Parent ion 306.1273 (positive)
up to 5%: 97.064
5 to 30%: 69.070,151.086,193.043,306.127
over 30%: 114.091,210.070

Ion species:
[M+H]+
Molecular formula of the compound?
C15H19N3O2S
Any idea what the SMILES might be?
C(=O)(NC(=S)Nc1ccc(NC(C)=O)cc1)C1CCCC1
Which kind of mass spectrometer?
Orbitrap ID-X
Collision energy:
NCE 20%
